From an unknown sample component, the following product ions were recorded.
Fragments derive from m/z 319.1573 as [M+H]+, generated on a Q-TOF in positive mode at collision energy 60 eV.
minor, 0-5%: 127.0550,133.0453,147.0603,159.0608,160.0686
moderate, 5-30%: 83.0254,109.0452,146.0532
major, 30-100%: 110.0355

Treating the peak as [M+H]+ leaves a neutral of 319.1573 - 1.0073 = 318.1500 Da.
Formula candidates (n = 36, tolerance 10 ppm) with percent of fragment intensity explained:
C13H20F2N4O3 -1.0 ppm, 91%
C16H19FN4O2 +2.6 ppm, 100%
C9H16F2N10O +7.4 ppm, 92%
Record: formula C16H19FN4O2; mass accuracy +2.6 ppm; RDBE 9; chosen by fragment support.
Interpretation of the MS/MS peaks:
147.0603 C10H8F+, loss of C6H12N4O2
146.0532 C10H7F+, loss of C6H13N4O2
110.0355 C4H4N3O+, loss of C12H16FNO
109.0452 C7H6F+, loss of C9H14N4O2; fluorobenzyl
Here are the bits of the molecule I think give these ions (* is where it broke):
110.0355 *C(=O)c1ncn(C)n1
109.0452 *Cc1cccc(F)c1
Formula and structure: C16H19FN4O2; Cn1cnc(C(=O)N2CCC(O)(Cc3cccc(F)c3)CC2)n1
